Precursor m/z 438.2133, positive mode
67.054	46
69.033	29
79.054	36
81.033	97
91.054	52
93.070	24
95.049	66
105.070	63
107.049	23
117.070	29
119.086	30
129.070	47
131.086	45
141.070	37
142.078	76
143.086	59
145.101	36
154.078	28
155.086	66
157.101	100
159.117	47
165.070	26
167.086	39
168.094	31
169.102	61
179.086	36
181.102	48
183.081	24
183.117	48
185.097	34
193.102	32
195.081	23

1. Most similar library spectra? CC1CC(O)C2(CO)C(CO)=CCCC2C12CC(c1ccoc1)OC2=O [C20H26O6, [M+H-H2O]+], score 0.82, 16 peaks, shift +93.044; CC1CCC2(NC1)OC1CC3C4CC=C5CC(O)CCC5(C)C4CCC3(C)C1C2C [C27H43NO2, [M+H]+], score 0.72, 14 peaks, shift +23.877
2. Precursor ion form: [M+NH4]+
3. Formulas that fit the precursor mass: C16H29F4N2O4P (-1.5 ppm), C22H28O8 (+2.5 ppm), C14H33ClN4O6S (-3.5 ppm), C14H23F3N10S (+3.5 ppm); 73 CHNOPSFCl formulas within 5 ppm
4. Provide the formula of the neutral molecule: C22H28O8
5. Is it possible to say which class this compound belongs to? Gamma butyrolactones
6. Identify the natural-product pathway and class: Terpenoids / Diterpenoids / Colensane and Clerodane diterpenoids
7. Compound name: Teumarin
8. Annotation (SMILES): CC(=O)OCC12C(O)CC(C)C3(CC(c4ccoc4)OC3=O)C1CC(O)CC21CO1
9. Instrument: Orbitrap ID-X
10. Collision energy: 60% (normalized)
